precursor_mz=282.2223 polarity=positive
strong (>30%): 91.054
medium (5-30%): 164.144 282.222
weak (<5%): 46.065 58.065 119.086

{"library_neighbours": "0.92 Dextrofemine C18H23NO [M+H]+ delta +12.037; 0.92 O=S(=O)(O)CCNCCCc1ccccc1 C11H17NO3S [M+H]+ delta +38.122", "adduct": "[M+H]+", "neutral_mass": "281.2143", "formula": "C20H27N", "diagnostic_ions": "91.054 = benzyl/tropylium", "class": "Phenylpropylamines", "name": "Alverine", "smiles": "C(CCN(CC)CCCc1ccccc1)c1ccccc1", "instrument": "Orbitrap ID-X", "collision_energy": "NCE 45%"}
